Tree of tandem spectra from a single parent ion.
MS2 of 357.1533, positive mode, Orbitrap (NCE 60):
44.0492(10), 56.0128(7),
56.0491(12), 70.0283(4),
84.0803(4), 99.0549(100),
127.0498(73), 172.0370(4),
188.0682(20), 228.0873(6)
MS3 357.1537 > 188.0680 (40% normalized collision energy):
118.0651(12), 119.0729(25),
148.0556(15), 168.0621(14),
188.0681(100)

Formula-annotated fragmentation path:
C16H20F3N4O2+ -(C7H11N3O2)-> C9H9F3N+
ADDUCT	[M+H]+
FORMULA	C16H19F3N4O2
SMILES	O=C1CNC(=O)N1CCN1CCN(c2cccc(C(F)(F)F)c2)CC1
